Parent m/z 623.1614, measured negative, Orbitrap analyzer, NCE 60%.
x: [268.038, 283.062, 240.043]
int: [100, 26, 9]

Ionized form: [M+HCOO]-
Possible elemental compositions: C27H30O14 (-0.6 ppm), C29H24F6N2O4 (-1.4 ppm), C15H29F6N8O5PS (+1.5 ppm), C21H34ClF3N4O5S2 (+3.6 ppm); 405 CHNOPSFCl formulas within 5 ppm
Provide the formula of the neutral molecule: C27H30O14
Which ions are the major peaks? 283.062 C16H11O5-; 268.038 C15H8O5-; 240.043 C14H8O4-
Double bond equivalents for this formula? 13
Ontology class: Phenylpropanoids and polyketides / Isoflavonoids
Compound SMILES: COc1cc2c(=O)c(-c3ccc(O)cc3)coc2cc1OC1OC(COC2OCC(O)C(O)C2O)C(O)C(O)C1O
Which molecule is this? 6''-O-xylosyl-glycitin
